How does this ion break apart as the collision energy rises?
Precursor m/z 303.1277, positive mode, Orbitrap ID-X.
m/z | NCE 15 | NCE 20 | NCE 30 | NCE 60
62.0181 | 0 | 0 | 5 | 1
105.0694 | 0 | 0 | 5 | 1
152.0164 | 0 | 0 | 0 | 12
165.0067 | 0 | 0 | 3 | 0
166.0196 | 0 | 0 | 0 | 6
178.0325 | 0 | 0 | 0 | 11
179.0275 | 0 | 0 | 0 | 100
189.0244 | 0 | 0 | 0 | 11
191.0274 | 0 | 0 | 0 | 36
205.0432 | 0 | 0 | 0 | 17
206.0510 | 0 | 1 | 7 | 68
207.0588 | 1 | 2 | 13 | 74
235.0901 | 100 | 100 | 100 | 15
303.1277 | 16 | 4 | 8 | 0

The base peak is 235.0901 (C12H15N2OS+) when the collision energy is low and 179.0275 (C8H7N2OS+) when it is high.
Determine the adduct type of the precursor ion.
[M+H]+
Interpreted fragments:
235.0901 C12H15N2OS+; 207.0588 C10H11N2OS+; 206.0510 C10H10N2OS+; 205.0432 C10H9N2OS+; 191.0274 C9H7N2OS+; 189.0244 C10H7NOS+; 179.0275 C8H7N2OS+; 178.0325 C9H8NOS+
Predicted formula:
C15H18N4OS
Proposed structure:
CCOc1cccc2sc(NCCCn3ccnc3)nc12
